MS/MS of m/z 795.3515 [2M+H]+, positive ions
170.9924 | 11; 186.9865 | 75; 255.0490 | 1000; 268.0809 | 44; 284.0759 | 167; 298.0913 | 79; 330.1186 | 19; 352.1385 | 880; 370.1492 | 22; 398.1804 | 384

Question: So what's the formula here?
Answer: C20H28FNO4S
Question: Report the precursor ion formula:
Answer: C40H57F2N2O8S2+
Question: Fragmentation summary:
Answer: 298.0913 C14H17FNO3S+, 255.0490 C12H12FO3S+, 186.9865 C7H4FO3S+
Question: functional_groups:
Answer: amide; sulfone; benzene ring; piperidine; aryl fluoride
Question: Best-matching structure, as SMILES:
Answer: CCOCC1CCCN(C(=O)c2cc(S(=O)(=O)C3CCCC3)ccc2F)C1
Question: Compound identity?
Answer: 1-[5-(cyclopentanesulfonyl)-2-fluorobenzoyl]-3-(ethoxymethyl)piperidine
Question: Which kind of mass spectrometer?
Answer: Bruker timsTOF Pro 2
Question: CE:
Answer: 60 eV
Question: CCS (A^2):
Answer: 264.3
